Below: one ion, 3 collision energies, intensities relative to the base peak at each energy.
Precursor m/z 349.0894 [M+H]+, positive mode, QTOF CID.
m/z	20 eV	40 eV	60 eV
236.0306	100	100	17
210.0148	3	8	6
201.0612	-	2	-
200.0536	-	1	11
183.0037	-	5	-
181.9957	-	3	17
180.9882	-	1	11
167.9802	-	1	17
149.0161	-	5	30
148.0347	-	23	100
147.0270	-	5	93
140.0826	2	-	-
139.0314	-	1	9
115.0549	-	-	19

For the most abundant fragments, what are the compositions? 236.0306 C12H11ClNS+; 200.0536 C12H10NS+
Based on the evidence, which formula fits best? C16H17ClN4OS
Annotation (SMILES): c1cc(Cl)ccc1-c1nc(C(C)NCc2noc(C)n2)sc1C
